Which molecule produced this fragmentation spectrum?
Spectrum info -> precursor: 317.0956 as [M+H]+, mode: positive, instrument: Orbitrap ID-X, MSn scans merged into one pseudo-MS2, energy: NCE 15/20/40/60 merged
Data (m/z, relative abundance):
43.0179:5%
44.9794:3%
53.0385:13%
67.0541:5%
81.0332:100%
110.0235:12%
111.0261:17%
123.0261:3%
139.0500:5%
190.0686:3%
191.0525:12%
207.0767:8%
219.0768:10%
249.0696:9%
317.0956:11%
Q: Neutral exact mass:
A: 316.0882
Q: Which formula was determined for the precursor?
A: C16H17N2O3S+
Q: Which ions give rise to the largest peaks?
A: 249.0696 C12H13N2O2S+, 219.0768 C11H11N2O3+, 207.0767 C10H11N2O3+, 191.0525 C11H11OS+, 111.0261 C6H7S+, 110.0235 C5H4NO2+, 81.0332 C5H5O+, 53.0385 C4H5+
Q: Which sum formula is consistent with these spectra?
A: C16H16N2O3S
Q: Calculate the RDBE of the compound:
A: 10
Q: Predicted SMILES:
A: Cc1oncc1C(=O)N(CCc1cccs1)Cc1ccoc1
